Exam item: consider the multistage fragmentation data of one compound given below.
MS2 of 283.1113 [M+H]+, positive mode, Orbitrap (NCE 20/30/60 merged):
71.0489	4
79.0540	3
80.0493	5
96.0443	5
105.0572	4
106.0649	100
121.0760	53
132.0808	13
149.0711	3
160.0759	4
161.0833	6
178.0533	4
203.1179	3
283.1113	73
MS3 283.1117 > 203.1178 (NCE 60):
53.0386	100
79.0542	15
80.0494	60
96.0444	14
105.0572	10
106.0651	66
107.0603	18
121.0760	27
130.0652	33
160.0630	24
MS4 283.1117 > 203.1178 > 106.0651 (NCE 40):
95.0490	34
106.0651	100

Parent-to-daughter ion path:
C13H19N2O3S+ -(CH4O2S)-> C12H15N2O+ -(C5H7NO)-> C7H8N+
Which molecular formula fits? C13H18N2O3S. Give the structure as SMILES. c1ncccc1C(C)NC(=O)C1(S(C)(=O)=O)CCC1. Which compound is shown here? 1-methanesulfonyl-N-[1-(pyridin-3-yl)ethyl]cyclobutane-1-carboxamide.
